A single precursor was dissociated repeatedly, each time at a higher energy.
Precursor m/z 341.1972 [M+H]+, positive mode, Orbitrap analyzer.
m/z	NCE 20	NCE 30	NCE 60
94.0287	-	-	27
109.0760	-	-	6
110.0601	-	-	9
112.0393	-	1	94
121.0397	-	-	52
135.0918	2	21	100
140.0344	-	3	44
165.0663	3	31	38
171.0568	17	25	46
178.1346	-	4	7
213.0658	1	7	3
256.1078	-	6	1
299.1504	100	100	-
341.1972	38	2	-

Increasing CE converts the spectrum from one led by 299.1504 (C16H19N4O2+) to one led by 135.0918 (C8H11N2+).
Fragments: 299.1504 C16H19N4O2+, 165.0663 C8H9N2O2+, 135.0918 C8H11N2+, 121.0397 C6H5N2O+, 94.0287 C5H4NO+
Formula: C19H24N4O2
Smiles: Cc1ccnc(N2CCN(C(=O)c3cccc(OC(C)C)n3)CC2)c1
